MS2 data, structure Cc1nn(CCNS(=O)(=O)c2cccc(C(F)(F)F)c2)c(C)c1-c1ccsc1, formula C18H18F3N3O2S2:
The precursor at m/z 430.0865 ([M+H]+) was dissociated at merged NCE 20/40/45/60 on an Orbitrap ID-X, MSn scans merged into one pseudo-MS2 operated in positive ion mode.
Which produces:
75.0228|20% C6H3+
94.0650|7% C6H8N+
109.0105|15%
113.0396|10%
123.0351|13%
125.0196|7% C7H3F2+
138.0370|9% C7H8NS+
145.0258|100% C7H4F3+
146.0837|7%
158.0837|10%
173.0321|29%
179.0636|96% C9H11N2S+
191.0636|64% C10H11N2S+
208.9879|19% C7H4F3O2S+
252.0300|18% C9H9F3NO2S+
430.0866|20% C18H19F3N3O2S2+
